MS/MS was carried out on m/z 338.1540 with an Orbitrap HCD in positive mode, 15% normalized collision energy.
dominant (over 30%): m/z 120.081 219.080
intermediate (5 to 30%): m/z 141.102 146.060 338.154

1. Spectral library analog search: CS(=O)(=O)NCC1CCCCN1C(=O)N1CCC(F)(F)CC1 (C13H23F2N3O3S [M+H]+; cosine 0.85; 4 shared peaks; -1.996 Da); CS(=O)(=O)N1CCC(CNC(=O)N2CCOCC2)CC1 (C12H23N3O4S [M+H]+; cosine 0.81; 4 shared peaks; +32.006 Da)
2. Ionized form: [M+H]+
3. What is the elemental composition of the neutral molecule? C16H23N3O3S
4. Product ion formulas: 146.060 C9H8NO+; 141.102 C7H13N2O+; 120.081 C8H10N+
5. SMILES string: CS(=O)(=O)NCC1CCCCN1C(=O)N1CCc2ccccc21
